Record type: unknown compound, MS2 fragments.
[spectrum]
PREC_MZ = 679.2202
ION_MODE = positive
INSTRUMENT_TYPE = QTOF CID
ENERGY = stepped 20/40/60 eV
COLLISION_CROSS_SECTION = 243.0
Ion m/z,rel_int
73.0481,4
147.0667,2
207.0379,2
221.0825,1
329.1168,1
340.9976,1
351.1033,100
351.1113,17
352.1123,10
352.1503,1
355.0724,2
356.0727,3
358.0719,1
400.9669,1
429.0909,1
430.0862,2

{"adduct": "[2M+Na]+", "neutral_mass": "328.1147", "precursor_ion": "C28H30F6N8NaO4+", "formula": "C14H15F3N4O2", "rdbe": "8", "groups": "amide, methoxy, benzene ring, trifluoromethyl", "smiles": "COC(C)C(=O)Nc1cc(-c2n[nH]c(C)n2)cc(C(F)(F)F)c1", "name": "2-methoxy-N-[3-(5-methyl-1H-1,2,4-triazol-3-yl)-5-(trifluoromethyl)phenyl]propanamide"}
